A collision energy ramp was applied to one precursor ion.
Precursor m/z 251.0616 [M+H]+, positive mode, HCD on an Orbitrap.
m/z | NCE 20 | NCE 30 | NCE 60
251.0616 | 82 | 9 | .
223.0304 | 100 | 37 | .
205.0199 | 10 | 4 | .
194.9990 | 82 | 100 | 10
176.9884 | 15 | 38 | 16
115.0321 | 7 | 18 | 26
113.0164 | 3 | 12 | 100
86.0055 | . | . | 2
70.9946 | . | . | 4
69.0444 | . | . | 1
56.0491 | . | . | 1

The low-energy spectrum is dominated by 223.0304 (C6H12N2O3PS+), the high-energy spectrum by 113.0164 (C4H5N2S+).
1. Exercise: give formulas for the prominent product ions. 223.0304 C6H12N2O3PS+; 194.9990 C4H8N2O3PS+; 176.9884 C4H6N2O2PS+; 115.0321 C4H7N2S+; 113.0164 C4H5N2S+
2. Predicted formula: C8H15N2O3PS
3. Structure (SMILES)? CCOP(=O)(Cc1csc(N)n1)OCC
